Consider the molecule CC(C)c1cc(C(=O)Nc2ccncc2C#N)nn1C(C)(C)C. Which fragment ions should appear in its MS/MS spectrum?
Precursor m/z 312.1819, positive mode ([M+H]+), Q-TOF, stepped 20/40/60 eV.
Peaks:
[94.0533, 4]
[120.0564, 31]
[121.0490, 4]
[122.0481, 7]
[137.0718, 100]
[193.1342, 3]
[256.1204, 46]
[312.1827, 12]
